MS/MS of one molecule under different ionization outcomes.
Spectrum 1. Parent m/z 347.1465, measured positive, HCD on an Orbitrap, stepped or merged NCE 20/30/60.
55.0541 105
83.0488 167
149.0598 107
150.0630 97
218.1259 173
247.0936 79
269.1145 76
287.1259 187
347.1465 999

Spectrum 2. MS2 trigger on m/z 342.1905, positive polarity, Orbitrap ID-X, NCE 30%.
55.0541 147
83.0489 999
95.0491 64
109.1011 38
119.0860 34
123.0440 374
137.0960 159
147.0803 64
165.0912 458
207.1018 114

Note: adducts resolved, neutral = 324.1573 from 347.1465 as [M+Na]+; 324.1567 from 342.1905 as [M+NH4]+.
FORMULA	C17H24O6
FRAGMENTS	from the [M+NH4]+ precursor, 165.0912 C10H13O2+, 137.0960 C9H13O+, 123.0440 C7H7O2+, 83.0489 C5H7O+, 55.0541 C4H7+
NP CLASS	Terpenoids > Sesquiterpenoids > Germacrane sesquiterpenoids
SMILES	CC=C(C)C(=O)OC1C=C(CO)C(=O)C(OC(C)=O)C1C(C)C
REPORTED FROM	Sphaeranthus suaveolens
